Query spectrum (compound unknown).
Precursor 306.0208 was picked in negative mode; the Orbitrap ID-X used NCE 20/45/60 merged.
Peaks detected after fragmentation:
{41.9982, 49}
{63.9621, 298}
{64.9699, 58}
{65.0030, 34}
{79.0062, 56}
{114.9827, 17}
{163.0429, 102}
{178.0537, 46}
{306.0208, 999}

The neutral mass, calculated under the [M-H]- assumption, is 306.0208 + 1.0073 = 307.0281 Da.
38 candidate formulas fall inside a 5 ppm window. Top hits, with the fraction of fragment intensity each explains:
C11H14ClNO5S -0.1 ppm, 100%
C10H14NO6PS +0.4 ppm, 100%
C8H16F2NO3PS2 +1.1 ppm, 100%
C11H10N5O2PS -3.9 ppm, 100%
Fragment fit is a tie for C11H14ClNO5S and C10H14NO6PS. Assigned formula C11H14ClNO5S (-0.1 ppm, RDBE 5).
Product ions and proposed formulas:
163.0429 C6H11O3S-, loss of C5H2ClNO2
79.0062 C4HNO-, loss of C7H12ClO4S
64.9699 HO2S-, loss of C11H12ClNO3
63.9621 O2S-, loss of C11H13ClNO3
41.9982 CNO-, loss of C10H13ClO4S; cyanate
Structural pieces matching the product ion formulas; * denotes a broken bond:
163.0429 *S(=O)(=O)CC1CCCCO1
In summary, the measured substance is O=C(NS(=O)(=O)CC1CCCCO1)c1ccc(Cl)o1, of composition C11H14ClNO5S.
